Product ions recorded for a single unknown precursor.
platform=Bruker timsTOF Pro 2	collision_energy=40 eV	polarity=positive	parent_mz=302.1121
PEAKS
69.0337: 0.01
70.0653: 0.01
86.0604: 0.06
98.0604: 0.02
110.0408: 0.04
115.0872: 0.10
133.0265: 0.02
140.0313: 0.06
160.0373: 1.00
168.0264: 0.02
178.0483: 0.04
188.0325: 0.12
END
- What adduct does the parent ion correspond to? [M+H]+
- What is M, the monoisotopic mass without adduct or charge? 301.1038
- Best-matching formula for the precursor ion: C13H15F3N3O2+
- Fragment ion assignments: 188.0325 C8H5F3NO+, 160.0373 C7H5F3N+, 115.0872 C5H11N2O+, 86.0604 C4H8NO+
- Any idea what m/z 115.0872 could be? C5H11N2O+
- Which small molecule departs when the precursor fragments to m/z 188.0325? C5H10N2O
- From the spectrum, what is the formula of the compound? C13H14F3N3O2
- Sum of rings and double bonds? 7
- Functional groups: amide; pyridine; trifluoromethyl
- Compound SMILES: CC1(C(N)=O)CN(C(=O)Cc2cccc(C(F)(F)F)n2)C1
